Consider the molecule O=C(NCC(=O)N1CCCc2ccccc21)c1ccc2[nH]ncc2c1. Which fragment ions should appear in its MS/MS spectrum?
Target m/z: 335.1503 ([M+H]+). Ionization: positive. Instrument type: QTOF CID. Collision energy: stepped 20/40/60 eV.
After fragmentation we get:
> 30 %: [145.040 [C8H5N2O+] / 174.067 [C9H8N3O+] / 335.151 [C19H19N4O2+]]
5–30 %: [117.045 [C7H5N2+] / 118.053 [C7H6N2+] / 131.061 [C8H7N2+] / 134.097 [C9H12N+] / 202.062 [C10H8N3O2+]]
